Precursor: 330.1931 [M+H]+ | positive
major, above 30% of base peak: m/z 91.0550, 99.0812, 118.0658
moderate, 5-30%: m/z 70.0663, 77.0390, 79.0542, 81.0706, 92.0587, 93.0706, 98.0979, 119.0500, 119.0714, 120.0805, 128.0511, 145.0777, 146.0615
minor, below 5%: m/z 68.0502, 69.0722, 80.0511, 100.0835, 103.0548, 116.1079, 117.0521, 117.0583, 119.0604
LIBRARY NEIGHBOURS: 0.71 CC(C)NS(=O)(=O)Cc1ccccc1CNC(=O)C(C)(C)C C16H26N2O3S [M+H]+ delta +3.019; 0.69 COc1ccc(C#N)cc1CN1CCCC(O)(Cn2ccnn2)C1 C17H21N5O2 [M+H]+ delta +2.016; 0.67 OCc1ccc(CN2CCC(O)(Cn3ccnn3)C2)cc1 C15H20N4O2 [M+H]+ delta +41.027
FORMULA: C17H23N5O2
DIAGNOSTIC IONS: 91.0550 = benzyl/tropylium, 77.0390 = phenyl
SMILES: CC(NC(=O)NCc1ccc(Cn2cncn2)cc1)C1CCCO1
INSTRUMENT: Bruker timsTOF Pro 2
COLLISION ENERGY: 60 eV
CCS: 172.9
